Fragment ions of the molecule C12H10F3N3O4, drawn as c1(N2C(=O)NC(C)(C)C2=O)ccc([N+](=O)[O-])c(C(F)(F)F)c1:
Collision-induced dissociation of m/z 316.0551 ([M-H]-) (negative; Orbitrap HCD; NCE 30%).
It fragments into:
strong (>30%): 316.0541 [C12H9F3N3O4-] 273.0484 [C11H8F3N2O3-] 205.0223
medium (5-30%): 41.9981 [CNO-]
